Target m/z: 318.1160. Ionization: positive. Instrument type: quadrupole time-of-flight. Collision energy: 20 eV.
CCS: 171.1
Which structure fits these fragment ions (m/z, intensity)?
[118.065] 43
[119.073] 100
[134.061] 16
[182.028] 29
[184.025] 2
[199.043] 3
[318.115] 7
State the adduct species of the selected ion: [M+H]+
Formulas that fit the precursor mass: C11H18F3NO6 (+0.3 ppm), C17H19NO3S (+0.5 ppm), C12H20ClN5OS (+3.2 ppm), C12H14F3N5O2 (-3.9 ppm), C15H16FN5S (-7.3 ppm); 48 CHNOPSFCl formulas within 10 ppm
Elemental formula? C17H19NO3S
Which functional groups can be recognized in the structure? methoxy, aniline nitrogen, sulfonamide, benzene ring
Please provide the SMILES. COc1cc(C)c(C)cc1S(=O)(=O)N1CCc2ccccc21
Compound: 1-(2-methoxy-4,5-dimethylbenzenesulfonyl)-2,3-dihydro-1H-indole
